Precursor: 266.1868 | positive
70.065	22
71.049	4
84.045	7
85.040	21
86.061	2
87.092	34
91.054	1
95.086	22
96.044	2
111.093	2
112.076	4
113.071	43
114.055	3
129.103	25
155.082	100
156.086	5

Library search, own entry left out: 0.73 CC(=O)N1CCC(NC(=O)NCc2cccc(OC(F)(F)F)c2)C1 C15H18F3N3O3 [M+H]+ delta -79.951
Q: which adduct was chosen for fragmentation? [M+H]+
What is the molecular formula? C14H23N3O2
Major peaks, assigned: 155.082 C7H11N2O2+, 129.103 C6H13N2O+, 113.071 C5H9N2O+, 95.086 C7H11+, 87.092 C4H11N2+, 85.040 C3H5N2O+, 84.045 C4H6NO+, 70.065 C4H8N+
What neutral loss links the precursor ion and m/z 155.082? C7H13N
Structural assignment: CC(=O)NC1CCN(C(=O)NCC2=CCCCC2)C1
Instrument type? Bruker timsTOF Pro 2
Energy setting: 40 eV
CCS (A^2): 162.8
